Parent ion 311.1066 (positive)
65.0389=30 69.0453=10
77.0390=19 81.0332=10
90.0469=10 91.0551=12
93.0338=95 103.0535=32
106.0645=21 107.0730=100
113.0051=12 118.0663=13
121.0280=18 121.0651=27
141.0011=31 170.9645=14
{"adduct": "[M+H]+", "formula": "C14H18N2O4S", "precursor_ion": "C14H19N2O4S+", "diagnostic_ions": "77.0390 = phenyl", "smiles": "CC(c1nc(C(C)(C)C)no1)S(=O)(=O)c1ccc(O)cc1", "name": "4-[1-(3-tert-butyl-1,2,4-oxadiazol-5-yl)ethanesulfonyl]phenol", "instrument": "Bruker timsTOF Pro 2", "collision_energy": "60 eV", "ccs": "169.7"}
